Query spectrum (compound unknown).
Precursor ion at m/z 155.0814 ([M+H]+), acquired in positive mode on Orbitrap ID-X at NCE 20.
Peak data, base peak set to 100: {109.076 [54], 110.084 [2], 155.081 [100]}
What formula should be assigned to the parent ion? C7H11N2O2+. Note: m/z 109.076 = C6H9N2+. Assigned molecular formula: C7H10N2O2. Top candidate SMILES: CC(C(=O)O)c1ccnn1C. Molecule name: 2-(1-methyl-1H-pyrazol-5-yl)propanoic acid.
